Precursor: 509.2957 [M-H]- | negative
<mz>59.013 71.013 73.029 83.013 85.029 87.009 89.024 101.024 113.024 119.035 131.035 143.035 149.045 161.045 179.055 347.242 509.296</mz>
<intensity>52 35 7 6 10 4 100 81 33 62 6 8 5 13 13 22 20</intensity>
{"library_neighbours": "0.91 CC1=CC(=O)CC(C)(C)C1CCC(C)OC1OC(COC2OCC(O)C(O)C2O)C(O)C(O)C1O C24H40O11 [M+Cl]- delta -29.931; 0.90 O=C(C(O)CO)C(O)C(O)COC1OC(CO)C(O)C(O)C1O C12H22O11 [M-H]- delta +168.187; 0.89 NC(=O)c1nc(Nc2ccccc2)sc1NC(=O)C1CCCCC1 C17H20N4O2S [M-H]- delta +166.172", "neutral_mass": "510.3040", "candidate_formulas": "C25H47FO7S (+0.6 ppm), C24H46O11 (-2.0 ppm), C26H40F6N2O (-3.0 ppm), C34H39FN2O (-3.3 ppm), C30H43N2O3P (+3.6 ppm); 70 CHNOPSFCl formulas within 5 ppm", "formula": "C24H46O11", "precursor_ion": "C24H45O11-", "fragments": "119.035 C4H7O4-, 101.024 C4H5O3-, 89.024 C3H5O3-", "diagnostic_ions": "113.024 = hexuronic-acid or hexose ring fragment, 59.013 = acetate or sugar cross-ring ion", "smiles": "CCCCCCCCCCCCOC1OC(CO)C(OC2OC(CO)C(O)C(O)C2O)C(O)C1O", "instrument": "Orbitrap ID-X", "collision_energy": "NCE 30%"}
